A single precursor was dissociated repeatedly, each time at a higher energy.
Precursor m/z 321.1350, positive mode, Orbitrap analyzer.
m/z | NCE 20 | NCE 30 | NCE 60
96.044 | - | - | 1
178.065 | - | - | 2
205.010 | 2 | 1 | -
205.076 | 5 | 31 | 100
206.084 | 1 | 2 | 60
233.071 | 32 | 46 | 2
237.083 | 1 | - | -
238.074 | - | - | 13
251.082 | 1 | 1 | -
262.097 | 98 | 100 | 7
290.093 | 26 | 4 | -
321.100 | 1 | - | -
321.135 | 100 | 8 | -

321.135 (C18H17N4O2+) dominates at low energy and 205.076 (C14H9N2+) at high energy.
Name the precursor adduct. [M+H]+
Major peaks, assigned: 290.093 C17H12N3O2+, 262.097 C16H12N3O+, 233.071 C15H9N2O+, 206.084 C14H10N2+, 205.076 C14H9N2+
Give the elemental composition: C18H16N4O2
Predicted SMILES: CNC(=O)CNC(=O)c1cc(-c2ccccn2)nc2ccccc12
